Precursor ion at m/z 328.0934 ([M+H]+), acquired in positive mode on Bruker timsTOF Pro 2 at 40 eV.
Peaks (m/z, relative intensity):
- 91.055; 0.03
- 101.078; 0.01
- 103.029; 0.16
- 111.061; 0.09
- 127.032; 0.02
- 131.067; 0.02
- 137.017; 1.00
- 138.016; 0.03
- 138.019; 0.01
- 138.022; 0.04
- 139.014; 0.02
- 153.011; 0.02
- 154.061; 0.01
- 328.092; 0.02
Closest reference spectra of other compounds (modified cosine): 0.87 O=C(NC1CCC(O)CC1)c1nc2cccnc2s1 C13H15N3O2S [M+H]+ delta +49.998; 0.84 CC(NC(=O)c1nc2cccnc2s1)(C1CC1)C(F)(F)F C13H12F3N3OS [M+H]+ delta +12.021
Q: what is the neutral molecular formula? C14H15F2N3O2S
Calculated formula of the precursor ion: C14H16F2N3O2S+
SMILES: O=C(NCC1(O)CCC(F)(F)CC1)c1nc2cccnc2s1
